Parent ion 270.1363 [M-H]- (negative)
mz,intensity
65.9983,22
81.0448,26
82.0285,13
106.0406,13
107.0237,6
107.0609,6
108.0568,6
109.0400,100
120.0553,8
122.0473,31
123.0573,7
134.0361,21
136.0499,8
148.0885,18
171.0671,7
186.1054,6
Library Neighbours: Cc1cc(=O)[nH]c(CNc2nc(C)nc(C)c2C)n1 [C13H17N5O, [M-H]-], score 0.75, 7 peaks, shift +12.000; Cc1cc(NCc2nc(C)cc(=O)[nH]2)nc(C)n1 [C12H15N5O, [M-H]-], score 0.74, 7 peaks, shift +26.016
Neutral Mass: 271.1433
Formula: C14H17N5O
Fragments: 148.0885 C8H10N3-; 109.0400 C5H5N2O-; 81.0448 C4H5N2-
Rdbe: 9
Smiles: Cc1cc(NCc2nc(C)cc(=O)[nH]2)nc(C2CC2)n1
Name: 2-{[(2-cyclopropyl-6-methylpyrimidin-4-yl)amino]methyl}-6-methyl-3,4-dihydropyrimidin-4-one
Instrument: Bruker timsTOF Pro 2
Collision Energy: 60 eV
Ccs: 176.3
